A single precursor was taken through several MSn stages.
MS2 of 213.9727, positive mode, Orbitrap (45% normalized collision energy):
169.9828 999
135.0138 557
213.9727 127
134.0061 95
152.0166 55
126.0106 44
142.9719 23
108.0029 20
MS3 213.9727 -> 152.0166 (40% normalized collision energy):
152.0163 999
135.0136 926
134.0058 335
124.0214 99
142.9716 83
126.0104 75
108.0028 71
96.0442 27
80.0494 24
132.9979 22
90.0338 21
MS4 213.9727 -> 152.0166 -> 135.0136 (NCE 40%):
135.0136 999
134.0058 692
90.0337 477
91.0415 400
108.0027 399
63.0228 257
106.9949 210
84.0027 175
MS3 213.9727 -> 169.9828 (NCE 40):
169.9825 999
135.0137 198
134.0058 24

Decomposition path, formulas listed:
C8H5ClNO2S+ -(CO2)-> C7H5ClNS+
ADDUCT	[M+H]+
FORMULA	C8H4ClNO2S
SMILES	O=C(O)c1sc2ncccc2c1Cl
